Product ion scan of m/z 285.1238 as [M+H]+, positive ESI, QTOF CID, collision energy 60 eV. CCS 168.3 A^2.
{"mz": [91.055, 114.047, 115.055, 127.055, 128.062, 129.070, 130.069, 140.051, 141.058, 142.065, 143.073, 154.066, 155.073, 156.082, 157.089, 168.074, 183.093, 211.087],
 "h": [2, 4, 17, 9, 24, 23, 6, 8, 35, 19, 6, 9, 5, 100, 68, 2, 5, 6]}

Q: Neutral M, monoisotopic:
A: 284.1161
Q: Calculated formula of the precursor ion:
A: C16H17N2O3+
Q: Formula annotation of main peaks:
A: 157.089 C11H11N+; 156.082 C11H10N+; 154.066 C11H8N+; 143.073 C10H9N+; 142.065 C10H8N+; 141.058 C10H7N+; 140.051 C10H6N+; 127.055 C10H7+
Q: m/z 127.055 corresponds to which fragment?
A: C10H7+
Q: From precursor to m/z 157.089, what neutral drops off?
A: C5H6NO3
Q: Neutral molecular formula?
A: C16H16N2O3
Q: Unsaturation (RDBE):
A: 10
Q: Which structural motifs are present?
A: carboxylic acid; amide; benzene ring; pyridine
Q: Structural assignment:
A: Cc1ccc2nc(C)c(C(=O)NC3(C(=O)O)CC3)cc2c1
